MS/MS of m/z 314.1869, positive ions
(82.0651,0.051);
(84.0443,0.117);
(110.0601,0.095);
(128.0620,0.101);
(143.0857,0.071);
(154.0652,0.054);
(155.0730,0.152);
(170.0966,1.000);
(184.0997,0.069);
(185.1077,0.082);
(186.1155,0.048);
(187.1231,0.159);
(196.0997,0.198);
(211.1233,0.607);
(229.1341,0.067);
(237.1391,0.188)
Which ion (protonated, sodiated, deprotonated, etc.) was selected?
[M+H]+
Possible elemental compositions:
C12H29Cl2N5 (-1.2 ppm), C18H23N3O2 (+1.9 ppm), C13H24ClN7 (+4.6 ppm); 14 CHNOPSFCl formulas within 5 ppm
What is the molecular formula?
C18H23N3O2
Identify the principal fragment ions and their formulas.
237.1391 C16H17N2+, 211.1233 C14H15N2+, 196.0997 C13H12N2+, 187.1231 C12H15N2+, 170.0966 C12H12N+
Loss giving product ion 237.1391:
C2H7NO2
Calculate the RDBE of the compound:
9
Translate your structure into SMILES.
Cc1cc(C)c2ccnc(N3CC(O)C(CC(N)=O)C3)c2c1C
MS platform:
Orbitrap ID-X
Which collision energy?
60% (normalized)
